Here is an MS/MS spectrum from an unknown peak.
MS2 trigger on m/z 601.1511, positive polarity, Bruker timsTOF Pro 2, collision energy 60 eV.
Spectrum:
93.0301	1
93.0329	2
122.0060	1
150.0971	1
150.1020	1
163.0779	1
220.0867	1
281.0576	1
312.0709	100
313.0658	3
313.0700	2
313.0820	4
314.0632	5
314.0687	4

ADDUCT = [2M+Na]+
NEUTRAL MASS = 289.0806
PRECURSOR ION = C24H38N2NaO6S4+
FRAGMENTS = 312.0709 C12H19NNaO3S2+
FORMULA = C12H19NO3S2
RDBE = 4
GROUPS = sulfone; alcohol; thiazole
SMILES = CC1CCC(O)(CS(=O)(=O)Cc2nccs2)CC1
